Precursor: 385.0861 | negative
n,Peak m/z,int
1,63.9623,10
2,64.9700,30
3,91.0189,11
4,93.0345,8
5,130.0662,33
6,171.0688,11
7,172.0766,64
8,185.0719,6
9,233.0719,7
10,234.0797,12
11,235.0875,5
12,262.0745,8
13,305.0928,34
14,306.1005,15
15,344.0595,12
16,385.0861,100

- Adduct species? [M-H]-
- Possible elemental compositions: C19H18N2O5S (-0.7 ppm), C13H17F3N2O8 (-0.8 ppm), C10H18ClF2N8O2P (-3.4 ppm), C12H21ClF5N2O2P (-4.0 ppm), C14H13F3N6O4 (-4.3 ppm); 96 CHNOPSFCl formulas within 5 ppm
- Formula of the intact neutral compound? C19H18N2O5S
- Fragment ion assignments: 172.0766 C11H10NO-; 130.0662 C9H8N-; 93.0345 C6H5O-; 91.0189 C6H3O-; 64.9700 HO2S-; 63.9623 O2S-
- Compound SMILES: Cc1noc(C)c1-c1ccc(S(=O)(=O)NCc2ccc3c(c2)OCO3)cc1
- What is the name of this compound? N-[(2H-1,3-BENZODIOXOL-5-YL)METHYL]-4-(3,5-DIMETHYL-1,2-OXAZOL-4-YL)BENZENE-1-SULFONAMIDE
- Instrument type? Orbitrap ID-X, MSn scans merged into one pseudo-MS2
- CE: merged NCE 20/40/45/60
